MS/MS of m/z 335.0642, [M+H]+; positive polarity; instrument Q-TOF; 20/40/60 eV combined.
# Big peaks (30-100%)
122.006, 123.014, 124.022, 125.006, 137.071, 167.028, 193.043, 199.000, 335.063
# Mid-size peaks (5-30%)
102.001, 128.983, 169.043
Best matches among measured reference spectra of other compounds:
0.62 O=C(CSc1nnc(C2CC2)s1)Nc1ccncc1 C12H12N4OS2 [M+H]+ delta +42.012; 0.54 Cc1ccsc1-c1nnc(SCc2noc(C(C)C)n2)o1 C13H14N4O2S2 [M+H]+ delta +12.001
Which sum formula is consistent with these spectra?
C14H14N4O2S2
Composition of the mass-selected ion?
C14H15N4O2S2+
Top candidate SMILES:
Cc1ccsc1-c1nnc(SC(C)c2nc(C3CC3)no2)o1
Putative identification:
2-{[1-(3-cyclopropyl-1,2,4-oxadiazol-5-yl)ethyl]sulfanyl}-5-(3-methylthiophen-2-yl)-1,3,4-oxadiazole
